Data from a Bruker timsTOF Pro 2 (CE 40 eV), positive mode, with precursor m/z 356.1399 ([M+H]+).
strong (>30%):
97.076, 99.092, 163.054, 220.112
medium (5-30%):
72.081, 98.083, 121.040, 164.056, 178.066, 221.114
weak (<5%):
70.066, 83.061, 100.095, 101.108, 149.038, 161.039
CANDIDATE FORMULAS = C14H21N5O4S (+3.4 ppm), C8H21ClF3N7O3 (-5.7 ppm), C16H28Cl2FNS (+6.4 ppm), C15H22N3O5P (+8.2 ppm), C19H18F5N (-9.3 ppm); 73 CHNOPSFCl formulas within 10 ppm
FORMULA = C14H21N5O4S
FRAGMENTS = 220.112 C8H18N3O2S+; 121.040 C6H5N2O+; 99.092 C5H11N2+; 97.076 C5H9N2+; 72.081 C4H10N+
GROUPS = tertiary amine; sulfonamide; piperazine; furan
SMILES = CC(C)NS(=O)(=O)N1CCN(Cc2nc(-c3ccco3)no2)CC1
